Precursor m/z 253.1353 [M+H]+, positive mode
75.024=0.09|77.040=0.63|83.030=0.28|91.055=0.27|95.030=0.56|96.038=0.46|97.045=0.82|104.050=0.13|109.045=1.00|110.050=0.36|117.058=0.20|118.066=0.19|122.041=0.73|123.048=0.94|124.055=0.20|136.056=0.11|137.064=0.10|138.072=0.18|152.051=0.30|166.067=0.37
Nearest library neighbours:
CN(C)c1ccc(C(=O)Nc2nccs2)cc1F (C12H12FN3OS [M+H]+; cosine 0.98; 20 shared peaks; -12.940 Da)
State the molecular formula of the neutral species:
C13H17FN2O2
Present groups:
amide, alcohol, aniline nitrogen, benzene ring, aryl fluoride
Tentative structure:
CN(C)c1ccc(C(=O)NC2CC(O)C2)c(F)c1
Which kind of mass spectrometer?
Bruker timsTOF Pro 2
Energy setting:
60 eV
CCS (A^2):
155.9
